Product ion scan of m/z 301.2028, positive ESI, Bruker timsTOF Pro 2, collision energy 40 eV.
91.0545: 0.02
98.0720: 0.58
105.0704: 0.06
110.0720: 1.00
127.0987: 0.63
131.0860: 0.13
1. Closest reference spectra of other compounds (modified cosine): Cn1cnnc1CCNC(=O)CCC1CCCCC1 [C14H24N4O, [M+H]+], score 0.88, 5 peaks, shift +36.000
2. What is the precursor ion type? [M+H]+
3. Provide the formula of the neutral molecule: C17H24N4O
4. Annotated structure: Cc1ccc(CCCCC(=O)NCCc2nncn2C)cc1
